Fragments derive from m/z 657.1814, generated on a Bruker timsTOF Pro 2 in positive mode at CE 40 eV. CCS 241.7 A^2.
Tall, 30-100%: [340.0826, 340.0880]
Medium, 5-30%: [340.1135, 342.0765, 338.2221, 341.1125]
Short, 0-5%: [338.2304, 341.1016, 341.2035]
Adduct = [2M+Na]+
Neutral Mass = 317.0946
Formula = C14H15N5O2S
Precursor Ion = C28H30N10NaO4S2+
